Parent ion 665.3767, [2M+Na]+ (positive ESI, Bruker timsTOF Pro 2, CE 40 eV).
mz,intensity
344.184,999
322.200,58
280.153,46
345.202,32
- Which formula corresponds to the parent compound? C18H27NO4
- What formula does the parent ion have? C36H54N2NaO8+
- MS2 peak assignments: 344.184 C18H27NNaO4+; 280.153 C15H22NO4+
- Best-matching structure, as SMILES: CC(CCc1ccc(OC(C)C)cc1)NC(=O)C1COCCO1
- Structure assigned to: N-{4-[4-(propan-2-yloxy)phenyl]butan-2-yl}-1,4-dioxane-2-carboxamide
